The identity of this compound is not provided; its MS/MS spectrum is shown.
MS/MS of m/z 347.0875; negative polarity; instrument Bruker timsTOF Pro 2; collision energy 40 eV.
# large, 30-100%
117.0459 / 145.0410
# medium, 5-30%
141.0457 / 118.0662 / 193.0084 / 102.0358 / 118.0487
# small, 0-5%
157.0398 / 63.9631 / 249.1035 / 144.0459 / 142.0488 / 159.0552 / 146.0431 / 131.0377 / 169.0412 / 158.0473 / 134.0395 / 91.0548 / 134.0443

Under [M-H]-, neutral M equals 347.0875 + 1.0073 = 348.0948 Da.
Taking C17H17FN2O3S from the 109 candidates at 10 ppm (+1.1 ppm error, RDBE 10).
What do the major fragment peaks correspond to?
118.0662 C8H8N-, loss of C9H8FNO3S
63.9631 O2S-, loss of C17H16FN2O
The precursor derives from 1-(5-cyano-2-fluorophenyl)-N-[(2R)-1-hydroxy-3-phenylpropan-2-yl]methanesulfonamide (C17H17FN2O3S), SMILES N#Cc1ccc(F)c(CS(=O)(=O)NC(CO)Cc2ccccc2)c1.
